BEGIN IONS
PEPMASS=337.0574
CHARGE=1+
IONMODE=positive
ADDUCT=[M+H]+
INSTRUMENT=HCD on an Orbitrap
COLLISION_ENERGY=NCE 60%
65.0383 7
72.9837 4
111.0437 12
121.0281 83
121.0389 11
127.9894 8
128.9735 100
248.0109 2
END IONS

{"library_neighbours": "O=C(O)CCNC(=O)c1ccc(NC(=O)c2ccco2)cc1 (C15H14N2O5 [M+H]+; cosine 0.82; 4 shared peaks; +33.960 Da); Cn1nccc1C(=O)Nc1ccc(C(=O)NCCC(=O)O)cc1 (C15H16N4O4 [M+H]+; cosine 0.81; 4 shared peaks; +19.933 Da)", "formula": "C15H13ClN2O5", "fragments": "128.9735 C5H2ClO2+, 127.9894 C5H3ClNO+, 72.9837 C3H2Cl+", "smiles": "O=C(O)CCNC(=O)c1ccc(NC(=O)c2ccc(Cl)o2)cc1"}
